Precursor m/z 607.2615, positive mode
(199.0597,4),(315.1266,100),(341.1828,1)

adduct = [2M+Na]+
formula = C14H20N4OS
precursor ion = C28H40N8NaO2S2+
smiles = CCC(O)(CC)CSc1nnc(-c2ccccn2)n1C
instrument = Bruker timsTOF Pro 2
collision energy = 20/40/60 eV combined
ccs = 229.5
